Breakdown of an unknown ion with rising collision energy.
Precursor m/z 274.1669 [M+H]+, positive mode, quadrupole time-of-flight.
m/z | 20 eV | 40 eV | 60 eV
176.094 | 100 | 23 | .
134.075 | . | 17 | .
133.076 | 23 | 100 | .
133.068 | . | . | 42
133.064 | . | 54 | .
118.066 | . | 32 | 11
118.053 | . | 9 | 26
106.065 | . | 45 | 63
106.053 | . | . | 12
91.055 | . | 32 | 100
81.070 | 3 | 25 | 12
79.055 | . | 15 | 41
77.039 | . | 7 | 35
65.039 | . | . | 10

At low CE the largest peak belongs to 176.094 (C8H10N5+); by high CE, 91.055 (C7H7+) is largest.
Q: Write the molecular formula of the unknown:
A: C14H19N5O
Q: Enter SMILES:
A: Cc1ccc(-n2nnnc2NC2CCC(O)CC2)cc1
